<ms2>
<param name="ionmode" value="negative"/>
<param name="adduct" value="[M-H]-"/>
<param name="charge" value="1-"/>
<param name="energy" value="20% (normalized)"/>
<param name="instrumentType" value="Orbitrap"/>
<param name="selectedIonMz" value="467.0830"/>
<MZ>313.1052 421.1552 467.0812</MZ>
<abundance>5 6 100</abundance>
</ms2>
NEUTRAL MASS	468.0904
FORMULA	C20H20O13
RDBE	11
CLASS	Benzene and substituted derivatives / Benzoic acids and derivatives
NP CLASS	Shikimates and Phenylpropanoids; Phenolic acids (C6-C1); Gallotannins
SMILES	O=C(OCC1OCC(OC(=O)c2cc(O)c(O)c(O)c2)C(O)C1O)c1cc(O)c(O)c(O)c1
NAME	Ginnalin a
